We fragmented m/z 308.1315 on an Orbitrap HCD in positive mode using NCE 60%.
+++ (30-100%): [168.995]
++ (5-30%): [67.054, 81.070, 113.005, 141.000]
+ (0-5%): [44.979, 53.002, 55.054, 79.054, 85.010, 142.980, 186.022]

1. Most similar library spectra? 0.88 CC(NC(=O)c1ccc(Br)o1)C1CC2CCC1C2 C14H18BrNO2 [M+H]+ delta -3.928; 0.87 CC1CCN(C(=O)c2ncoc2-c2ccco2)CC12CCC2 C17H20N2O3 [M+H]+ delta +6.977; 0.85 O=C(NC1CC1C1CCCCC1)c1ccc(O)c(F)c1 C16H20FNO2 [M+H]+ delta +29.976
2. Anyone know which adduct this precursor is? [M+H]+
3. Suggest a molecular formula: C16H21NO3S
4. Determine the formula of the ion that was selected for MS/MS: C16H22NO3S+
5. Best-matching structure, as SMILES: CC1CC2CCCCC2N1C(=O)c1scc2c1OCCO2
